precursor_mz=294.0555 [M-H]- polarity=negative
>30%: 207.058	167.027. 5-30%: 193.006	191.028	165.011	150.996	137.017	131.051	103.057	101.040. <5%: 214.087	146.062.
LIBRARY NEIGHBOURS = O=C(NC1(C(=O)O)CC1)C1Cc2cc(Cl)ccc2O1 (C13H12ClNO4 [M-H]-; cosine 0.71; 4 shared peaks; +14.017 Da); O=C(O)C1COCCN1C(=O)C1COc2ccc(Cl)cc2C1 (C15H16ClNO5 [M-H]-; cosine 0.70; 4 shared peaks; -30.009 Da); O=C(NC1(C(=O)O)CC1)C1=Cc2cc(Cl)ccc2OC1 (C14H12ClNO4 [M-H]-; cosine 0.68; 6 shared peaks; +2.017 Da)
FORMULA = C14H14ClNO4
SMILES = c1(C(=O)NC(C)(C)C(=O)O)oc2c(Cl)cccc2c1C
INSTRUMENT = Bruker timsTOF Pro 2
COLLISION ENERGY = 40 eV
CCS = 172.4
